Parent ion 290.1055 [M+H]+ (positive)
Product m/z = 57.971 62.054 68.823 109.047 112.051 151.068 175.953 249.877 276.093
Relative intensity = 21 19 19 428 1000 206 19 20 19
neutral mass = 289.0975
candidate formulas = C13H12FN5O2 (+2.5 ppm), C13H20FNOS2 (+4.1 ppm), C8H18F2N3O4P (-7.2 ppm); 34 CHNOPSFCl formulas within 10 ppm
formula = C13H12FN5O2
fragments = 151.068 C8H8FN2+
smiles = Cc1ccc(-c2noc(Cn3ncn(C)c3=O)n2)cc1F
instrument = Bruker timsTOF Pro 2
collision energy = 60 eV
ccs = 163.7
